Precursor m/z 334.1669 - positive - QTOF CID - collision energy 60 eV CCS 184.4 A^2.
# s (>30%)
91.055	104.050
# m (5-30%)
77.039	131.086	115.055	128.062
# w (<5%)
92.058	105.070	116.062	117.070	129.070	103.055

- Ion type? [M+H]+
- Give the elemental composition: C19H19N5O
- Identified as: 1-(3-methyl-3-phenylazetidin-1-yl)-2-(5-phenyl-1H-1,2,3,4-tetrazol-1-yl)ethan-1-one
- Putative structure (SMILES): CC1(c2ccccc2)CN(C(=O)Cn2nnnc2-c2ccccc2)C1
